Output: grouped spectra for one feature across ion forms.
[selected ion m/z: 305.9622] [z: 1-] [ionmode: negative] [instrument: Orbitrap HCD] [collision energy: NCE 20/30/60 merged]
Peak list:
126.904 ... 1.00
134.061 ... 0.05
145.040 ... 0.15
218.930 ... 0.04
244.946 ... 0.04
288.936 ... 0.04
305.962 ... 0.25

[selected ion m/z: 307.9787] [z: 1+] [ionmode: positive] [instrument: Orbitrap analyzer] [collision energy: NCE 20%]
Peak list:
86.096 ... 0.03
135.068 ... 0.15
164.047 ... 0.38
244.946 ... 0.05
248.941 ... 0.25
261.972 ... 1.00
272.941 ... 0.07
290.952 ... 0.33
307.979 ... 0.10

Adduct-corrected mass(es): 306.9695 from 305.9622 as [M-H]-, 306.9714 from 307.9787 as [M+H]+.
1. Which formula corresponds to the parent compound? C9H10INO3
2. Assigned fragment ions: from the [M+H]+ precursor, 290.952 C9H8IO3+; 272.941 C9H6IO2+; 261.972 C8H9INO+; 164.047 C9H8O3+; 135.068 C8H9NO+
3. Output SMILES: NC(Cc1ccc(O)c(I)c1)C(=O)O
4. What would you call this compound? 3-Iodo-L-tyrosine
